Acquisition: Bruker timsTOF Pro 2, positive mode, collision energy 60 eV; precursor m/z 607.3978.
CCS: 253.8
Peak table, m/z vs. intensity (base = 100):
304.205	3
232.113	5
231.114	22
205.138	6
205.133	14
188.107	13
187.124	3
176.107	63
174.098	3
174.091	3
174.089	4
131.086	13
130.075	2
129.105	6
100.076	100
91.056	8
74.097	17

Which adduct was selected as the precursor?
[2M+H]+
From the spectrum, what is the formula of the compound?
C17H25N3O2
Molecular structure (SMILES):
CC(C)N(C)C(=O)NCC1CC(=O)N(C)C1c1ccccc1
Compound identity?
3-methyl-1-[(1-methyl-5-oxo-2-phenylpyrrolidin-3-yl)methyl]-3-(propan-2-yl)urea
